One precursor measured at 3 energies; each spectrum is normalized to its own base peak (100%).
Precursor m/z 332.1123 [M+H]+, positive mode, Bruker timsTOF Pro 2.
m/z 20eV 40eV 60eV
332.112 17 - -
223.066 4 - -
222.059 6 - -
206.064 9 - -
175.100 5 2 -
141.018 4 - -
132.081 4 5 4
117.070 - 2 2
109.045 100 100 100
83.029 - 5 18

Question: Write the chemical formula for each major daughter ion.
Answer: 109.045 C7H6F+
Question: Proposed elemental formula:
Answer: C18H18FNO2S
Question: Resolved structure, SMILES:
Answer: O=C(CS(=O)Cc1ccc(F)cc1)N1CCc2ccccc2C1
